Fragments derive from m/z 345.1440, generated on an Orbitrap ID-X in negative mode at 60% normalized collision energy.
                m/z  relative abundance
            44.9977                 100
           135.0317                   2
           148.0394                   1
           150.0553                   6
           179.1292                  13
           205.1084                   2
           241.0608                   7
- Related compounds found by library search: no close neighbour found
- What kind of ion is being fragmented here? [M+HCOO]-
- Candidate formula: C17H20N2O3
- Moieties: amide, methoxy, benzene ring, pyridine
- Give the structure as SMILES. CCCOc1ccc(CNC(=O)c2cccnc2)cc1OC
